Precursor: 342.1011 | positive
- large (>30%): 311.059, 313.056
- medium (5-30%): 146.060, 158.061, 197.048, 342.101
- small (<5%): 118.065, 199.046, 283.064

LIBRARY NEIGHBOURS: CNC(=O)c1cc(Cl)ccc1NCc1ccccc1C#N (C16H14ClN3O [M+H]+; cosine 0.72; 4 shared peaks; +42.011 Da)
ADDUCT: [M+H]+
FORMULA: C18H16ClN3O2
FRAGMENTS: 311.059 C17H12ClN2O2+, 197.048 C9H10ClN2O+, 146.060 C9H8NO+
NEUTRAL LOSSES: CH5N (methylamine) to 311.059
SMILES: c1cccc(-c2cc(CNc3ccc(C(=O)NC)c(Cl)c3)on2)c1
INSTRUMENT: Bruker timsTOF Pro 2
COLLISION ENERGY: 20 eV
CCS: 188.7
